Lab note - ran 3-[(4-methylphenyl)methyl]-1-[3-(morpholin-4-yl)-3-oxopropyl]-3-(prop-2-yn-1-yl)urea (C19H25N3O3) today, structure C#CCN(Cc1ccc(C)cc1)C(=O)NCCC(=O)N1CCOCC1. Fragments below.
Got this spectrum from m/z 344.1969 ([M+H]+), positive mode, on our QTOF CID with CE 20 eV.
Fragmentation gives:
ABUNDANT (>30%): 185.093, 105.070, 160.113, 257.129
LESS ABUNDANT (5-30%): 344.197, 263.176
LOW ABUNDANCE (<5%): 88.076, 143.086, 142.087
Collision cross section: 187.0
